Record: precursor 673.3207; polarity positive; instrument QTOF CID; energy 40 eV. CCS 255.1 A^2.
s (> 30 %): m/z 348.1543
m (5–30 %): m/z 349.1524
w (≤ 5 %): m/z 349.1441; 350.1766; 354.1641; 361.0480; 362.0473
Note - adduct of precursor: [2M+Na]+. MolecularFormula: C16H19N7O. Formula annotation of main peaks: 348.1543 C16H19N7NaO+.
